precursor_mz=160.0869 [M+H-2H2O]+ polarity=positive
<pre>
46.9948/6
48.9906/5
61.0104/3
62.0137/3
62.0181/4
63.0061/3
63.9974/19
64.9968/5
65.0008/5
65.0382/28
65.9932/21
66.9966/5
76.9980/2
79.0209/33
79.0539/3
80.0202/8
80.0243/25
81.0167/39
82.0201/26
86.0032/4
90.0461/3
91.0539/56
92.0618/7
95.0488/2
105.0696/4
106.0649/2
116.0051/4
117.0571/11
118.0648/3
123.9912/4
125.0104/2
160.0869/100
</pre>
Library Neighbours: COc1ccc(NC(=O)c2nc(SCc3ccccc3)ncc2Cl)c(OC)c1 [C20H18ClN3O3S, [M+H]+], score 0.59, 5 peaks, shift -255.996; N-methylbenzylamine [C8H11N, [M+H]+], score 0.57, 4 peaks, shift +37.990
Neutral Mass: 195.1008
Formula: C9H13N3O2
Fragments: 80.0243 C3H2N3+
Groups: carboxylic acid
Smiles: O=C(O)c1cn(C2CCCCC2)nn1
Instrument: Orbitrap ID-X
Collision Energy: merged NCE 20/45/60
